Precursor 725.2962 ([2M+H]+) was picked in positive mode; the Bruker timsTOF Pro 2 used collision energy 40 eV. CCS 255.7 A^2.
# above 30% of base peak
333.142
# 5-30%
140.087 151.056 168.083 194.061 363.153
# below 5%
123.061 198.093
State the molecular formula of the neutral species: C19H20F2N2O3. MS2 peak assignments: 194.061 C10H9FNO2+; 151.056 C9H8FO+; 140.087 C8H11FN+. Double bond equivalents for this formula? 10. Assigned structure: O=C(NCCc1ccccc1F)NCCc1cc(F)cc2c1OCOC2.
